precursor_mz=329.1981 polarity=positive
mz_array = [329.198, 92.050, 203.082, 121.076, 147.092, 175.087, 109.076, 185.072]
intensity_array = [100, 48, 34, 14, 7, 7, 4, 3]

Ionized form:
[M+H]+
Monoisotopic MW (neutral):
328.1899
Which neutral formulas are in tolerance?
C13H27F3N4S (-0.1 ppm), C18H24N4O2 (+2.7 ppm), C14H29FO7 (+3.3 ppm), C15H28ClF3N2 (+4.6 ppm), C13H30FN2O4P (-5.8 ppm); 29 CHNOPSFCl formulas within 10 ppm
Anyone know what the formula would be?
C18H24N4O2
What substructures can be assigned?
lactam; pyridine
Top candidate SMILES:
CC(C)(C)CCc1noc(C2CC(=O)N(Cc3ccccn3)C2)n1
Which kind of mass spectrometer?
Bruker timsTOF Pro 2
Energy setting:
stepped 20/40/60 eV
CCS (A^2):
181.6
